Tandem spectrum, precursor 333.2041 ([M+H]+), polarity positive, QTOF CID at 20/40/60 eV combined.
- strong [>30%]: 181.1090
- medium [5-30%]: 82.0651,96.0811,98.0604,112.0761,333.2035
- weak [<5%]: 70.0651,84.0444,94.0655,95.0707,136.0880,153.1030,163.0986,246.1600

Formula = C16H24N6O2
Smiles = OC1(Cn2ccnn2)CCN(Cc2noc(C3CCCCC3)n2)C1
